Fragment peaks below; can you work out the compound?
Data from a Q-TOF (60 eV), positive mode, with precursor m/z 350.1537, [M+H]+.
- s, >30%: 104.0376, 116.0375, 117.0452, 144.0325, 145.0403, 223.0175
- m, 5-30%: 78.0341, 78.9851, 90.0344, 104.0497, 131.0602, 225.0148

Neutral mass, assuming [M+H]+: 350.1537 - 1.0073 = 349.1464 Da.
Tolerance 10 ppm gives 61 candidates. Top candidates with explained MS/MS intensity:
C15H17F2N7O +0.5 ppm, 93%
C17H23N3O3S +1.2 ppm, 98%
C15H28NO4PS -3.6 ppm, 98%
C10H20FN9O2S +5.6 ppm, 98%
Rather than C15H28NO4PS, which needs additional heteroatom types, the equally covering C17H23N3O3S is selected (+1.2 ppm, RDBE 8).
Major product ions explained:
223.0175 C9H7N2O3S+, loss of C8H17N
145.0403 C8H5N2O+, loss of C9H19NO2S
144.0325 C8H4N2O+, loss of C9H20NO2S
117.0452 C7H5N2+, loss of C10H19NO3S
116.0375 C7H4N2+, loss of C10H20NO3S
78.9851 CH3O2S+, loss of C16H21N3O
78.0341 C5H4N+, loss of C12H20N2O3S
Product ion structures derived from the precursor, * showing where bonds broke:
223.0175 *C(=O)c1nc(S(C)(=O)=O)n2ccccc12
145.0403 *C(=O)c1nc(*)n2ccccc12
144.0325 *C(=O)c1nc(*)n2ccccc12
117.0452 *c1nc(*)n2ccccc12
The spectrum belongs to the C17H23N3O3S compound CC1CCCCC1N(C)C(=O)c1nc(S(C)(=O)=O)n2ccccc12.
